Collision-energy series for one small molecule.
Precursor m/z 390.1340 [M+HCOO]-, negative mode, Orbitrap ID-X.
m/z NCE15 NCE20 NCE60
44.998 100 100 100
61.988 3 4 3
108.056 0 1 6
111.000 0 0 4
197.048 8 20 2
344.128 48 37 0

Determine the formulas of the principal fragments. 344.128 C17H19ClN5O-. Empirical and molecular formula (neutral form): C17H20ClN5O. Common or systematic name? 1-[(4-chlorophenyl)methyl]-3-methyl-3-[1-(6-methylpyridazin-3-yl)azetidin-3-yl]urea. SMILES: Cc1ccc(N2CC(N(C)C(=O)NCc3ccc(Cl)cc3)C2)nn1.
